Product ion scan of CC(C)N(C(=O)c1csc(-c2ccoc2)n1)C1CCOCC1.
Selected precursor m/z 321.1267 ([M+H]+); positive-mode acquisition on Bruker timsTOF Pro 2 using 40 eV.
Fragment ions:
+++ over 30% | 177.996
++ 5 to 30% | 150.001 177.012
+ up to 5% | 195.023 196.007 106.029
CCS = 174.1
